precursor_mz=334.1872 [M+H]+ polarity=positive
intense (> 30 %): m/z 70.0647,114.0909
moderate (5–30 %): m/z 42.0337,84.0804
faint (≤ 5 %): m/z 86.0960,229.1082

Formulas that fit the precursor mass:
C16H23N5O3 (-0.5 ppm), C12H27F3N3O2P (+1.9 ppm), C11H26F3N5OS (-3.3 ppm), C15H27NO7 (+3.5 ppm), C16H26ClF2N3 (+4.8 ppm); 13 CHNOPSFCl formulas within 5 ppm
Suggest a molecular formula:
C16H23N5O3
For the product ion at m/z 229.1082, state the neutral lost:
C4H11NO2
Anyone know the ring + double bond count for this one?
8
Suggested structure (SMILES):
Cc1cnc2c(c1NCCN1CCOCC1)c(=O)n(C)c(=O)n2C
Which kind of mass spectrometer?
Orbitrap ID-X
CE:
NCE 60
